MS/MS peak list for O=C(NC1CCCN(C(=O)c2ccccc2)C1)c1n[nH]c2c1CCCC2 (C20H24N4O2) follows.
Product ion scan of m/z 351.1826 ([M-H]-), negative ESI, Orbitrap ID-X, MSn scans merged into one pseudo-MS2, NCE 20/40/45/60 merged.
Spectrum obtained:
DOMINANT, > 30 %:
93.046 121.077
INTERMEDIATE, 5–30 %:
41.998 52.019 119.061 351.183
MINOR, ≤ 5 %:
40.019 66.035 67.030 78.035 117.046 120.045
